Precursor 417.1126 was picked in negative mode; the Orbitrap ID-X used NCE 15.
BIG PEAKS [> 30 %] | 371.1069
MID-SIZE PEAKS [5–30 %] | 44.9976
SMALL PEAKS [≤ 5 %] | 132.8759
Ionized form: [M+HCOO]-. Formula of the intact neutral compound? C19H20N2O4S. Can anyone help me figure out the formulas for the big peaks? 371.1069 C19H19N2O4S-; 44.9976 CHO2-. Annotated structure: CN(C)C(=O)c1cc2c(s1)CCC(C(=O)Nc1ccc3c(c1)OCO3)C2. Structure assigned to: N5-(2H-1,3-BENZODIOXOL-5-YL)-N2,N2-DIMETHYL-4,5,6,7-TETRAHYDRO-1-BENZOTHIOPHENE-2,5-DICARBOXAMIDE.
